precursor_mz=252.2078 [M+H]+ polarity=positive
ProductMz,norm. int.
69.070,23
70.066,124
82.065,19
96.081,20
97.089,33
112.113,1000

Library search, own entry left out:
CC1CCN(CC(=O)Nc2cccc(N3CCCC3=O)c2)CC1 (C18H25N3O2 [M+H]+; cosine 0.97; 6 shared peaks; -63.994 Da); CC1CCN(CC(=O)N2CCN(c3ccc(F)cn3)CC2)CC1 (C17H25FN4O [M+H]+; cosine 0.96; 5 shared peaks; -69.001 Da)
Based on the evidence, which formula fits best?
C14H25N3O
Fragmentation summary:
112.113 C7H14N+; 97.089 C6H11N+; 70.066 C4H8N+
Propose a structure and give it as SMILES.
CC1CCN(CC(=O)N2CC3CCC2CN3)CC1
Instrument:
Bruker timsTOF Pro 2
Which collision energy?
60 eV
CCS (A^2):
163.0
